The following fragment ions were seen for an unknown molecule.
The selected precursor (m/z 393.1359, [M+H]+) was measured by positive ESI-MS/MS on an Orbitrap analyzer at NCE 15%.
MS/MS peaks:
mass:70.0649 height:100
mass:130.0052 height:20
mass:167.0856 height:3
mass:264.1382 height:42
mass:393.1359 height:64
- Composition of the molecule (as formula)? C23H21ClN2O2
- Report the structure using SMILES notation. c1(Cl)cnccc1OC1CCN(C(=O)C(c2ccccc2)c2ccccc2)C1
